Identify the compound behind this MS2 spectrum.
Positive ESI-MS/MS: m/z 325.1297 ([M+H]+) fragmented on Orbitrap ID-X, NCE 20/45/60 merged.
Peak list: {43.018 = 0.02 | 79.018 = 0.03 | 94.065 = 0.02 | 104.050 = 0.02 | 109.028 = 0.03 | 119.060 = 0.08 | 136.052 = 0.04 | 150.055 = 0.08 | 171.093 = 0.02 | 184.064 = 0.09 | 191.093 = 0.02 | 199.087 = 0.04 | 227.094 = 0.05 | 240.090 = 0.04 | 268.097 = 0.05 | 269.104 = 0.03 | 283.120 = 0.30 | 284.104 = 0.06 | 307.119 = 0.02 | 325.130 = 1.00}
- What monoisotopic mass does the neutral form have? 324.1222
- Formula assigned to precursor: C17H17N4O3+
- For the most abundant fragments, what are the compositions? 283.120 C15H15N4O2+, 227.094 C12H11N4O+, 136.052 C8H8O2+, 109.028 C6H5O2+, 79.018 C5H3O+
- Which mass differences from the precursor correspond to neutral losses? C2H2O (ketene) to 283.120
- Composition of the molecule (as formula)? C17H16N4O3
- Tentative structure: CC(=O)Nc1cc2nn(-c3ccc4c(c3)OCCO4)nc2cc1C
